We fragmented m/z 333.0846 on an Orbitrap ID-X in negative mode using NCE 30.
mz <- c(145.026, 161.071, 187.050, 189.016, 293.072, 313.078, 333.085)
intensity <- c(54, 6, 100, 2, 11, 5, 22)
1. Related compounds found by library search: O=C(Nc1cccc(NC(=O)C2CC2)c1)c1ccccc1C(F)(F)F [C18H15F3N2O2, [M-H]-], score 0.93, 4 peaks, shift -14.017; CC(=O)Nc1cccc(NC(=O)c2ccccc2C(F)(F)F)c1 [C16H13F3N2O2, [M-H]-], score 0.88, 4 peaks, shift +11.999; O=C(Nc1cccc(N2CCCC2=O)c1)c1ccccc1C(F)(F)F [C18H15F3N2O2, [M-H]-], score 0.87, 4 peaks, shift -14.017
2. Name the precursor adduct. [M-H]-
3. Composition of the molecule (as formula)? C17H13F3N2O2
4. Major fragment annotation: 313.078 C17H11F2N2O2-, 293.072 C17H10FN2O2-, 187.050 C10H7N2O2-, 161.071 C9H9N2O-, 145.026 C7H4F3-
5. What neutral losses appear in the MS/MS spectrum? FH (hydrogen fluoride) to 313.078
6. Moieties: amide, lactam, benzene ring, trifluoromethyl
7. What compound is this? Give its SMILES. CN1C(=O)Cc2cc(NC(=O)c3ccccc3C(F)(F)F)ccc21
